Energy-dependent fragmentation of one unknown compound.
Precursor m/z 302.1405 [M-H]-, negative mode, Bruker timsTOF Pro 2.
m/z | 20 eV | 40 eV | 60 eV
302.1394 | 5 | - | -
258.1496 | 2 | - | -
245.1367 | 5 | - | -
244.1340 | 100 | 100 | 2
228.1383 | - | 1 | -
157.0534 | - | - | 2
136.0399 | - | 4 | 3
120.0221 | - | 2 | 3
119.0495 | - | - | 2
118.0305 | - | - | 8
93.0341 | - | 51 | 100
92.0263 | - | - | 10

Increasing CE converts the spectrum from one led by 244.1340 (C15H18NO2-) to one led by 93.0341 (C6H5O-).
Question: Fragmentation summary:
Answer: 244.1340 C15H18NO2-, 93.0341 C6H5O-
Question: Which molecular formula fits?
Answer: C17H21NO4
Question: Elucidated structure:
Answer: O=C(O)COc1ccc(C(=O)NC2CCC=CCCC2)cc1
